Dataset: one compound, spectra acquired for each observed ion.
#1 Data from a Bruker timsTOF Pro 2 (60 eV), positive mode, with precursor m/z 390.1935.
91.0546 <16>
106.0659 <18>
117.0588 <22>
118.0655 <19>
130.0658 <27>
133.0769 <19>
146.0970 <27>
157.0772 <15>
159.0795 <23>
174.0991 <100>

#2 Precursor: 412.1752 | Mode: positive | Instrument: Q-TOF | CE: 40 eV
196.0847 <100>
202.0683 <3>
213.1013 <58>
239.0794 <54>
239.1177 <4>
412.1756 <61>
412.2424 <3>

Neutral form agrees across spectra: 389.1862 from 390.1935 as [M+H]+, 389.1860 from 412.1752 as [M+Na]+.
- Formula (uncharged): C22H23N5O2
- Which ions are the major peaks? from the [M+H]+ precursor, 159.0795 C11H11O+, 146.0970 C10H12N+, 133.0769 C8H9N2+, 130.0658 C9H8N+, 117.0588 C8H7N+
- SMILES: Cn1cc(-c2ccccc2)c(NC(=O)NCc2cccc(N3CCCC3=O)c2)n1
